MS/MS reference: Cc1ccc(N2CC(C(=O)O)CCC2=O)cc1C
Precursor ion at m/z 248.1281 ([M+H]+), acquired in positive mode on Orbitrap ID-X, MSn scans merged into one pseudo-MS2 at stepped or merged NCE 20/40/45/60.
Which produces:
51.0229; 21 [C4H3+] / 63.0228; 5 [C5H3+] / 65.0385; 37 [C5H5+] / 77.0384; 23 [C6H5+] / 79.0541; 21 / 91.0541; 89 [C7H7+] / 95.0490; 19 [C6H7O+] / 103.0541; 11 [C8H7+] / 105.0697; 91 [C8H9+] / 106.0775; 7 [C8H10+] / 118.0649; 6 [C8H8N+] / 132.0806; 5 [C9H10N+] / 134.0962; 100 [C9H12N+] / 158.0963; 11 [C11H12N+] / 186.0912; 9 [C12H12NO+] / 248.1278; 48 [C14H18NO3+]
